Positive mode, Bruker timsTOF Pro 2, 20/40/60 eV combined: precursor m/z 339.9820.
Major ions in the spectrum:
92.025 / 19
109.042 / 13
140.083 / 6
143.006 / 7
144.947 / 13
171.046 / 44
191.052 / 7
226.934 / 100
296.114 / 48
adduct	[M+H-NH3]+
formula	C13H13BrN2O5
smiles	NC(=O)C1COCCN1C(=O)c1cc(Br)c2c(c1)OCO2
